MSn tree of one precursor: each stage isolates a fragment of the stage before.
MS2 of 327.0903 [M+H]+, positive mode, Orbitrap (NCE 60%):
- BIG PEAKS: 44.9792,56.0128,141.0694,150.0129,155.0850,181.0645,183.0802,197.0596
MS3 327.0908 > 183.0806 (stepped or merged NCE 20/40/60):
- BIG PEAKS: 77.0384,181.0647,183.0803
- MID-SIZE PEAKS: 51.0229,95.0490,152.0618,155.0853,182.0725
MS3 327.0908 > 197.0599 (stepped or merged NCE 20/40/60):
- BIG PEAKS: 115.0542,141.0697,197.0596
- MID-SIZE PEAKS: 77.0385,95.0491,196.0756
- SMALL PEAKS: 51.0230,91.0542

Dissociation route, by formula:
C16H15N4O2S+ -(C3H4N4OS)-> C13H11O+
C16H15N4O2S+ -(C3H6N4S)-> C13H9O2+
{"formula": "C16H14N4O2S", "smiles": "Cn1nnnc1SCC(=O)c1ccc(Oc2ccccc2)cc1"}
